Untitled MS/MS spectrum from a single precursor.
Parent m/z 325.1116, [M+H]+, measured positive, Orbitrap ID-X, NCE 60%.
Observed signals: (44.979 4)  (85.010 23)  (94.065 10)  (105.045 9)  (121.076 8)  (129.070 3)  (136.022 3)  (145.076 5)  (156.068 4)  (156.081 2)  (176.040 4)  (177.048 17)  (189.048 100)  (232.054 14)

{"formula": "C17H16N4OS", "smiles": "c1ccc(NC(=O)NCCc2csc(-c3ccccn3)n2)cc1"}
